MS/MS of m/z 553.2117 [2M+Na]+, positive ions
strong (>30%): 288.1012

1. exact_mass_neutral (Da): 265.1114
2. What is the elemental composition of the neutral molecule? C14H16FNO3
3. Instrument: Bruker timsTOF Pro 2
4. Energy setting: 40 eV
5. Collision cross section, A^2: 279.1
